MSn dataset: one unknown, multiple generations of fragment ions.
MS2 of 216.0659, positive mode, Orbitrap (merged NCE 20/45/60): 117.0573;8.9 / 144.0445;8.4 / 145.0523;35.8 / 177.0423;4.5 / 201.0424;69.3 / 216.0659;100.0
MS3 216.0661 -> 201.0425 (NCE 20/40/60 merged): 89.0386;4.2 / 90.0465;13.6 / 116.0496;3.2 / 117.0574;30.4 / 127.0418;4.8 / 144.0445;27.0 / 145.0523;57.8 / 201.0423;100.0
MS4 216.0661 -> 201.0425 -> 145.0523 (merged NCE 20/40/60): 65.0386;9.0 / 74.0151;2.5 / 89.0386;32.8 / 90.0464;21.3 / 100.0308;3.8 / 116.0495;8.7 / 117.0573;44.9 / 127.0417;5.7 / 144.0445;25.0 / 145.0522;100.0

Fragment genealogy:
C12H10NO3+ -(CH3)-> C11H7NO3+ -(C2O2)-> C9H7NO+
{"adduct": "[M+H]+", "formula": "C12H9NO3", "smiles": "COc1c2ccoc2nc2c(O)cccc12", "name": "Robustine", "reported_from": "Zanthoxylum simulans, Zanthoxylum avicennae, among others"}
